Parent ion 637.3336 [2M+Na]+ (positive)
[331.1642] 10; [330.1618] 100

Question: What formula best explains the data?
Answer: C16H25N3OS
Question: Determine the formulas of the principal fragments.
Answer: 330.1618 C16H25N3NaOS+
Question: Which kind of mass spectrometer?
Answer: Bruker timsTOF Pro 2
Question: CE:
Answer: 20 eV
Question: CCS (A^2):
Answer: 251.5
